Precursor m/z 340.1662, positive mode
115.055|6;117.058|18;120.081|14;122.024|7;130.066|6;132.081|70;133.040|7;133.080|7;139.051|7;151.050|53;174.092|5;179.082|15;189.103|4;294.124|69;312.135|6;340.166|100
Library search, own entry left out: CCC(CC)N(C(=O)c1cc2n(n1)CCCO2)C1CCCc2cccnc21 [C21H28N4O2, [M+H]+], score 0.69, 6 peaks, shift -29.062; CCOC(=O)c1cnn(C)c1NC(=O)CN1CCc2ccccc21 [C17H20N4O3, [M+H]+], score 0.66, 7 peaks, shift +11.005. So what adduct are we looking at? [M+H]+. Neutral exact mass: 339.1583. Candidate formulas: C19H21N3O3 (+1.9 ppm), C17H23F2N3S (+2.5 ppm), C14H22ClN7O (+4.4 ppm); 44 CHNOPSFCl formulas within 10 ppm. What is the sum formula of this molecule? C19H21N3O3. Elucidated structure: CCOC(=O)c1ccc(N2CCc3c(cccc3NC(C)=O)C2)nc1. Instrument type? Bruker timsTOF Pro 2. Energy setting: stepped 20/40/60 eV. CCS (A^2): 180.3.
